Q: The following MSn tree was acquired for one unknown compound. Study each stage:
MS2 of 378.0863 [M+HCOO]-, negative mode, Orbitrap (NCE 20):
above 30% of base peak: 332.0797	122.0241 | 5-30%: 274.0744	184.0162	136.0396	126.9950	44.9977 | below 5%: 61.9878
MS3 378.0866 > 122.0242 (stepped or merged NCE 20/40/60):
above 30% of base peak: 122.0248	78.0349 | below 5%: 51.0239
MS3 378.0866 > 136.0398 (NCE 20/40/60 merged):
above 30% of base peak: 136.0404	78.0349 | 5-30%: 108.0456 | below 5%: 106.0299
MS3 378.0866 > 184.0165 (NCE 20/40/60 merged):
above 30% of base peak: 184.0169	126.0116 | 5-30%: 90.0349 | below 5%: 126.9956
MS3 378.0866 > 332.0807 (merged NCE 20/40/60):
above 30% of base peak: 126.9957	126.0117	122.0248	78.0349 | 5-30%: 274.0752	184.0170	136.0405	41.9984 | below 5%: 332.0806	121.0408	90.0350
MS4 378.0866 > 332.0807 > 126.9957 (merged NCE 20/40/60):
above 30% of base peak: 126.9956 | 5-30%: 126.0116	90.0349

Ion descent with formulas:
C17H17ClN3O5- -(C9H10N2O3)-> C8H7ClNO2-
C17H17ClN3O5- -(CH2O2)-> C16H15ClN3O3- -(C10H11N3O2)-> C6H4ClO-
Formula: C16H16ClN3O3
Smiles: O=C(COc1ccccc1Cl)NCCNC(=O)c1cccnc1
